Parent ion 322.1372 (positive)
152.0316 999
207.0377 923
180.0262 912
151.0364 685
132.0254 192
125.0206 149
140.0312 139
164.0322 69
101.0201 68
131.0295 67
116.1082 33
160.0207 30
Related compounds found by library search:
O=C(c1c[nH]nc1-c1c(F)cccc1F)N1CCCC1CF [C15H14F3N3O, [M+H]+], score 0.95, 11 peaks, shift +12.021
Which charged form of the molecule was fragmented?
[M+H]+
Identify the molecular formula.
C16H17F2N3O2
Detected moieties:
amide, benzene ring, pyrazole, aryl fluoride
Proper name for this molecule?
4-[3-(2,6-difluorophenyl)-1H-pyrazole-4-carbonyl]-6-methyl-1,4-oxazepane
Propose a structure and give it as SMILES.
CC1COCCN(C(=O)c2c[nH]nc2-c2c(F)cccc2F)C1
MS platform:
Bruker timsTOF Pro 2
CE:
60 eV
Collision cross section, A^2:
166.9
